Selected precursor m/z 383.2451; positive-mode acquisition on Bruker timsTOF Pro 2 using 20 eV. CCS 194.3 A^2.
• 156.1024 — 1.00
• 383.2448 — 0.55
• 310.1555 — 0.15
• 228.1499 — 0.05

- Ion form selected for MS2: [M+H]+
- Give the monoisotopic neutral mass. 382.2369
- What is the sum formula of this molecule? C22H30N4O2
- Which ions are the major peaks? 310.1555 C18H20N3O2+; 228.1499 C14H18N3+; 156.1024 C8H14NO2+
- SMILES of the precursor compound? CCN(CC)C(=O)CCC(=O)N1CCCCC1c1nc(-c2ccccc2)c[nH]1
